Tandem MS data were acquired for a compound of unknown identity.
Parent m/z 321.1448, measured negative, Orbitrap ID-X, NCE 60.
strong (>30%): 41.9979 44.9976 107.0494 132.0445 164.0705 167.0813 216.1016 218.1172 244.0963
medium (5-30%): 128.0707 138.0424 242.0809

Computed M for [M+HCOO]-: 321.1448 - 44.9982 = 276.1466
With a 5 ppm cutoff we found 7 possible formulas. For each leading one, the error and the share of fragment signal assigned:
C10H21ClN6O +0.2 ppm, 81%
C9H21N6O2P +0.9 ppm, 89%
C8H17FN8O2 +2.7 ppm, 85%
C15H20N2O3 -2.9 ppm, 96%
Preferred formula C15H20N2O3 -- -2.9 ppm, RDBE 7, strongest fragment support.
Explaining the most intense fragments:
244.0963 C14H14NO3-, loss of C2H7NO2
218.1172 C13H16NO2-, loss of C3H5NO3
216.1016 C13H14NO2-, loss of C3H7NO3
167.0813 C8H11N2O2-, loss of C8H10O3
164.0705 C9H10NO2-, loss of C7H11NO3
132.0445 C8H6NO-, loss of C8H15NO4
107.0494 C7H7O-, loss of C9H14N2O4
Cleavage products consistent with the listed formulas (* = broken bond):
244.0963 *C(=O)C1CCCCN1C(=O)c1ccc(C)c(O)c1
218.1172 *C1CCCCN1C(=O)c1ccc(C)c(O)c1
216.1016 *C1CCCCN1C(=O)c1ccc(C)c(O)c1
167.0813 *C(=O)N1CCCCC1C(=O)NC
Our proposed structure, CNC(=O)C1CCCCN1C(=O)c1ccc(C)c(O)c1, matches the formula C15H20N2O3.
